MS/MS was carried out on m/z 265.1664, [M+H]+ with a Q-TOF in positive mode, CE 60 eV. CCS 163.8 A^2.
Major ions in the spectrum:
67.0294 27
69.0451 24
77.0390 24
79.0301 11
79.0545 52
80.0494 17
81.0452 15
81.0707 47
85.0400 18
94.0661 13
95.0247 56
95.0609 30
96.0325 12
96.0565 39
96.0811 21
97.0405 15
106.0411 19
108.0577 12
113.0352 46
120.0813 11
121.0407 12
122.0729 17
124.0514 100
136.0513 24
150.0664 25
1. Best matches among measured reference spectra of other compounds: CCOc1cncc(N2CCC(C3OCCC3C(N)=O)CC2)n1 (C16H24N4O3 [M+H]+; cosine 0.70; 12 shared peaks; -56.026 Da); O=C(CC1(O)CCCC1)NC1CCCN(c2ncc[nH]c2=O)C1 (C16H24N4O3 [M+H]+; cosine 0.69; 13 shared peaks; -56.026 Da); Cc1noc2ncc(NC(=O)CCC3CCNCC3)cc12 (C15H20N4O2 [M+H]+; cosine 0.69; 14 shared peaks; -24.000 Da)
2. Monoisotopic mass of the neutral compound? 264.1586
3. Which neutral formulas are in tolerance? C13H20N4O2 (+1.9 ppm), C11H25N2O3P (-4.4 ppm), C12H24O6 (+6.9 ppm); 7 CHNOPSFCl formulas within 10 ppm
4. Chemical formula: C13H20N4O2
5. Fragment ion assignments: 124.0514 C5H6N3O+, 95.0247 C4H3N2O+, 79.0545 C6H7+
6. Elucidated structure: CCOc1cncc(N2CC(C(N)=O)CCC2C)n1
